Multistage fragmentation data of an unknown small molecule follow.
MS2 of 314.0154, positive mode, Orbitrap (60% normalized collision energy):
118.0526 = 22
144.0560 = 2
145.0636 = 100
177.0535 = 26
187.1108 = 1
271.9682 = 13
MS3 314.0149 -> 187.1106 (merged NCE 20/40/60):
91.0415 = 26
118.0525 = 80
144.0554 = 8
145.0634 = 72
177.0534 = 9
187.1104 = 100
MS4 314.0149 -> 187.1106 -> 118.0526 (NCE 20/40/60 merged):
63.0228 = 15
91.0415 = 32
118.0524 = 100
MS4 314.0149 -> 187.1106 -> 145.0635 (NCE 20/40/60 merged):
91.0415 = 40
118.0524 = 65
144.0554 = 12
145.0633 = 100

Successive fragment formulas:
C11H13IN3+ -(I)-> C11H13N3+ -(C3H6)-> C8H7N3+
Question: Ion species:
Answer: [M+H]+
Question: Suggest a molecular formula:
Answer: C11H12IN3
Question: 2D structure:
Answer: C(C)(C)Nc1ncnc2ccc(I)cc12
